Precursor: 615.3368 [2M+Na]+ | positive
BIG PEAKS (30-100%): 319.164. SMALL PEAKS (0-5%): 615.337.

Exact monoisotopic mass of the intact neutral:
296.1736
Formula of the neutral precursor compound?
C15H24N2O4
Which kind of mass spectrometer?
Bruker timsTOF Pro 2
Which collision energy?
20/40/60 eV combined
CCS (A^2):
231.6
